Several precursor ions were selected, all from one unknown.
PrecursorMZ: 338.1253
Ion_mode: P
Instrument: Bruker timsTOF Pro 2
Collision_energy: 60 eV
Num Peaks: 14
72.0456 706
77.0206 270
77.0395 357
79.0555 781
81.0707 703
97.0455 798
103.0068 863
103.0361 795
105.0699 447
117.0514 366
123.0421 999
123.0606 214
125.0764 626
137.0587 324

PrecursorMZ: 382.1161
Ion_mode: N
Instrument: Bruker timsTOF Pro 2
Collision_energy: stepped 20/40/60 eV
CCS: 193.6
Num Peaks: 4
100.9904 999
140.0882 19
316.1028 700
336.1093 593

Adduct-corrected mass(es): 337.1180 from 338.1253 as [M+H]+; 337.1179 from 382.1161 as [M+HCOO]-.
FORMULA	C14H19ClF3N3O
FRAGMENTS	from the [M+HCOO]- precursor, 336.1093 C14H18ClF3N3O-, 316.1028 C14H17ClF2N3O-, 100.9904 C3H2ClN2-
SMILES	O=C(CCn1cc(Cl)cn1)NC1CCCCC1CC(F)(F)F
NAME	3-(4-chloro-1H-pyrazol-1-yl)-N-[(1S,2S)-2-(2,2,2-trifluoroethyl)cyclohexyl]propanamide
